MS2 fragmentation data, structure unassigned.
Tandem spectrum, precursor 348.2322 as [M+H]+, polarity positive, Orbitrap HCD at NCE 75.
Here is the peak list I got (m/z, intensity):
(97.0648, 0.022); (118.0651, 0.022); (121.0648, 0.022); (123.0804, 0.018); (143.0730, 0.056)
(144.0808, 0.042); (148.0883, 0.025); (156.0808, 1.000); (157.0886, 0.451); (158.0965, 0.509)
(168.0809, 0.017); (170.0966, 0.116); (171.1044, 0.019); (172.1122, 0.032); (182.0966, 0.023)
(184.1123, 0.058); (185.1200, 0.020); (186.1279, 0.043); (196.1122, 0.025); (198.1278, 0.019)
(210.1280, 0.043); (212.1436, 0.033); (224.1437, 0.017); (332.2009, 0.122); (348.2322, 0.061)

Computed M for [M+H]+: 348.2322 - 1.0073 = 347.2249
9 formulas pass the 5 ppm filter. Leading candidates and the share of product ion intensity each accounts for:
C24H29NO 0.0 ppm, 100%
C14H27F2N7O +1.2 ppm, 31%
C21H30FNO2 -3.3 ppm, 91%
C17H26FN7 +4.5 ppm, 92%
m/z 148.0883 fits C24H29NO (as C10H12O+) and rules out C17H26FN7.
Assigned: C24H29NO; ppm error 0.0; rings + double bonds 11.
Assigned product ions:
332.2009 C23H26NO+, loss of CH4
210.1280 C15H16N+, loss of C9H14O
186.1279 C13H16N+, loss of C11H14O
184.1123 C13H14N+, loss of C11H16O
170.0966 C12H12N+, loss of C12H18O
158.0965 C11H12N+, loss of C13H18O
157.0886 C11H11N+, loss of C13H19O
156.0808 C11H10N+, loss of C13H20O
143.0730 C10H9N+, loss of C14H21O
Candidate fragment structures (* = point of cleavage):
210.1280 *C1CCC2(C)C(c3cccnc3)=CCC2C1*
186.1279 *CCC1(C)C(c2cccnc2)=CCC1*
184.1123 *CCC1(C)C(c2cccnc2)=CCC1*
170.0966 *CC1(C)C(c2cccnc2)=CCC1*
Solution: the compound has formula C24H29NO and SMILES CC12CCC(=O)C=C1CCC1C2CCC2(C)C(c3cccnc3)=CCC12.
Molecule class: Androstane steroids
